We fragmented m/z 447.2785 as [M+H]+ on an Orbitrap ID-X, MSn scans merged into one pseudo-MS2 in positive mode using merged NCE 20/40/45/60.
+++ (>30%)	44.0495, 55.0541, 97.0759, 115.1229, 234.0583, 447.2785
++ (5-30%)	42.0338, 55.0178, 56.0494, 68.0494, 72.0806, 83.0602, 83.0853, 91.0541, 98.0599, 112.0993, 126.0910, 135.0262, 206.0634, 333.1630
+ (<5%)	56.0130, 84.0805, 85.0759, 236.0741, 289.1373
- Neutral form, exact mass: 446.2715
- Formulas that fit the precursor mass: C24H38N4O2S (-0.7 ppm), C22H32F2N8 (-1.3 ppm), C25H39N2O3P (+3.1 ppm), C21H36F6N2O (-4.4 ppm), C20H40F2O8 (+4.7 ppm); 45 CHNOPSFCl formulas within 5 ppm
- Elemental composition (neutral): C24H38N4O2S
- Write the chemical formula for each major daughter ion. 234.0583 C12H12NO2S+, 126.0910 C7H12NO+, 115.1229 C6H15N2+, 112.0993 C6H12N2+, 97.0759 C5H9N2+, 72.0806 C4H10N+, 55.0541 C4H7+, 44.0495 C2H6N+
- How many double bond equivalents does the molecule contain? 8
- Elucidated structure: CCN1CCN(CCNC(=O)C2CCc3sc(C(=O)N4CCC(C)CC4)cc3C2)CC1
